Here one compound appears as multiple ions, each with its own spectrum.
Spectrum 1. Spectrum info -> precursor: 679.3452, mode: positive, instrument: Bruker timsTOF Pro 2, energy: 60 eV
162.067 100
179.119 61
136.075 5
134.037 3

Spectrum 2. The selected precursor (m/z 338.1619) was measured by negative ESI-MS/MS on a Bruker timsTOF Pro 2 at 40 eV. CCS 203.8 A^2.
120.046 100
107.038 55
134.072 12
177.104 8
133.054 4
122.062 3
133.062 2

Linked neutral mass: 339.1690 from 679.3452 as [2M+H]+; 339.1692 from 338.1619 as [M-H]-
FORMULA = C18H21N5O2
FRAGMENTS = from the [M-H]- precursor, 177.104 C10H13N2O-; 134.072 C7H8N3-; 120.046 C7H6NO-
SMILES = O=C(Nc1cnc(C2CC2)nc1)N1CCN(c2ccc(O)cc2)CC1
